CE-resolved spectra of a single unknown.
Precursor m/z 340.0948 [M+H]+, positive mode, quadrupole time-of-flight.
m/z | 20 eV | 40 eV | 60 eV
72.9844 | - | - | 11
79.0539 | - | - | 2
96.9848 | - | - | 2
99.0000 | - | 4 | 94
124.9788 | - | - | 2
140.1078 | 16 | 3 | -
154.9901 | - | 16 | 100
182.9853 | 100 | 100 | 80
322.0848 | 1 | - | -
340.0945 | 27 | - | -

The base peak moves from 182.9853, C8H4ClO3+, at the lowest energy to 154.9901, C7H4ClO2+, at the highest.
FRAGMENTS	182.9853 C8H4ClO3+; 154.9901 C7H4ClO2+; 140.1078 C8H14NO+; 99.0000 C5H4Cl+
FORMULA	C16H18ClNO5
SMILES	O=C(O)CCC1CCCCN1C(=O)c1cc(Cl)c2c(c1)OCO2
